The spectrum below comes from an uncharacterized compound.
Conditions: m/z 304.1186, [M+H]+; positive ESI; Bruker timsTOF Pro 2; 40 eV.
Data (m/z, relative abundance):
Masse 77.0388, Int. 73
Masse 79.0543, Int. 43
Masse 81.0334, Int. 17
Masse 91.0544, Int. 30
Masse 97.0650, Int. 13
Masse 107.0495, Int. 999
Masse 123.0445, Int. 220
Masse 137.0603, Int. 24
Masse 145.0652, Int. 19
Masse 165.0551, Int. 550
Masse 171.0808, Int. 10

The [M+H]+ assignment implies a neutral mass of 304.1186 - 1.0073 = 303.1113 Da.
37 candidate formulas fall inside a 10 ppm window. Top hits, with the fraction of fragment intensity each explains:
C9H17N7O3S -0.1 ppm, 100%
C16H17NO5 +2.1 ppm, 100%
C10H18N5O4P +5.6 ppm, 100%
C14H14FN5O2 -6.0 ppm, 100%
Fragment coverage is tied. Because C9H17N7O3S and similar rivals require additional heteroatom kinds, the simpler C16H17NO5 is chosen (+2.1 ppm; RDBE 9).
Identify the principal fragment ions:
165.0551 C9H9O3+, loss of C7H9NO2
123.0445 C7H7O2+, loss of C9H11NO3
107.0495 C7H7O+, loss of C9H11NO4
79.0543 C6H7+, loss of C10H11NO5
77.0388 C6H5+, loss of C10H13NO5; phenyl
Final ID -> Cc1cc(C(=O)NCc2cccc(OCC(=O)O)c2)c(C)o1 | C16H17NO5
